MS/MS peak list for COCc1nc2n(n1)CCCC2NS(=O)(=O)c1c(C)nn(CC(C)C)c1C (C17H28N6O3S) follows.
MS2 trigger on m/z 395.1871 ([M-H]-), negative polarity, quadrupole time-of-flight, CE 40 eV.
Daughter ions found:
80.026 10
82.042 3
112.052 100
128.072 5
151.124 61
215.087 36
230.098 37
395.187 15
Collision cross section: 194.5
